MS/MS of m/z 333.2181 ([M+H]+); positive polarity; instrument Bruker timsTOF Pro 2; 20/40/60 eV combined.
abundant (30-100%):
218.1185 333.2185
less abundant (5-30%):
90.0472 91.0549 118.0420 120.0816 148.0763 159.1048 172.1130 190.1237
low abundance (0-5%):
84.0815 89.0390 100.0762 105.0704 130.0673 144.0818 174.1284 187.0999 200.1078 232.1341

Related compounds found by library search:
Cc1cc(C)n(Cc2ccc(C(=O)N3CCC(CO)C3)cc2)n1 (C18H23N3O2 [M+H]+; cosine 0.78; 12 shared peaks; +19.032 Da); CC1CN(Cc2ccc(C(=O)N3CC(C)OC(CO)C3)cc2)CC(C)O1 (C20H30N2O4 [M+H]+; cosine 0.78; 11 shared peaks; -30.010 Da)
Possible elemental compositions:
C12H28N8OS (+0.4 ppm), C19H28N2O3 (+2.5 ppm), C16H32N2O3S (-7.6 ppm); 19 CHNOPSFCl formulas within 10 ppm
Empirical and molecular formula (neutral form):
C19H28N2O3
Motif-indicating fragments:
91.0549 = benzyl/tropylium
Molecular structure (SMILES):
CC1CN(Cc2ccc(C(=O)N3CCCC3CO)cc2)CC(C)O1
